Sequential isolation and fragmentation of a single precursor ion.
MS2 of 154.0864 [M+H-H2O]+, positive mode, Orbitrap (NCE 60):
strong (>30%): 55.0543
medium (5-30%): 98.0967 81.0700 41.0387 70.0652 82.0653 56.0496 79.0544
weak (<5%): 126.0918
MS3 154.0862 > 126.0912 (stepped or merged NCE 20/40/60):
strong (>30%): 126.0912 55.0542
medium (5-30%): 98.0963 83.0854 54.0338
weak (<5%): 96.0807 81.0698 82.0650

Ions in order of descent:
C8H12NO2+ -(CO)-> C7H12NO+
1. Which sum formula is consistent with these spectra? C8H13NO3
2. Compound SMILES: O=C(O)CC1CCCCNC1=O
3. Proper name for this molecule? 2-(2-oxoazepan-3-yl)acetic acid
